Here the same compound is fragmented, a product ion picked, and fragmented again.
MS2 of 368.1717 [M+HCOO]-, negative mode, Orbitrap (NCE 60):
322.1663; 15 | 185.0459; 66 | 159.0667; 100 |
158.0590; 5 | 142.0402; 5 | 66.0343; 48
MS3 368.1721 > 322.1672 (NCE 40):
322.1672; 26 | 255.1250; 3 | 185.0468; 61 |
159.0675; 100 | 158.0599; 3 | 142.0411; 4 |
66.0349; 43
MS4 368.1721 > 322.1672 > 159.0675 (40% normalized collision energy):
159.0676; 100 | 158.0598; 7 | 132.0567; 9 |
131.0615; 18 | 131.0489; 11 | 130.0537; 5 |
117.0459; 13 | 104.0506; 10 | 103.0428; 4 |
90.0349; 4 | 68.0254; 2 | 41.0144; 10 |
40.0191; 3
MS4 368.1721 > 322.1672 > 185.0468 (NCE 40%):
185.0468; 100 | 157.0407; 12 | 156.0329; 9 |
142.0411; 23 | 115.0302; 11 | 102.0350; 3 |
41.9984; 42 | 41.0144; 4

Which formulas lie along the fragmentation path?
C19H22N5O3- -(CH2O2)-> C18H20N5O- -(C10H13NO)-> C8H7N4-
C19H22N5O3- -(CH2O2)-> C18H20N5O- -(C9H15N)-> C9H5N4O-
Neutral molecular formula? C18H21N5O. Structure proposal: CC(C)CC(C(=O)Nc1cccc(-c2ncn[nH]2)c1)n1cccc1.
